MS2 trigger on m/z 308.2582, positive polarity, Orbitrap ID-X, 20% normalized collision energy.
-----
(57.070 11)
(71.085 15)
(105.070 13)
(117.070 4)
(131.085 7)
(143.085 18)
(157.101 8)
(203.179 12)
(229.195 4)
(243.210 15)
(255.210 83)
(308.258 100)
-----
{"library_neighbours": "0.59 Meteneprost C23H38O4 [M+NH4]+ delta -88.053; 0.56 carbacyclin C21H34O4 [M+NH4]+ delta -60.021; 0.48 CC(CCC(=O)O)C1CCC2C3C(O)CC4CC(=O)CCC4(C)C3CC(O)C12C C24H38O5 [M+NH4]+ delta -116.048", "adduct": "[M+H]+", "candidate_formulas": "C19H33NO2 (-0.7 ppm), C14H34ClN5 (+2.1 ppm), C12H30FN7O (+4.4 ppm); 5 CHNOPSFCl formulas within 5 ppm", "formula": "C19H33NO2", "precursor_ion": "C19H34NO2+", "diagnostic_ions": "57.070 = butyl cation", "class": "Organic nitrogen compounds > Organonitrogen compounds > Amines", "smiles": "CCCCCCCCc1ccc(CCC(N)(CO)CO)cc1", "name": "Fingolimod"}
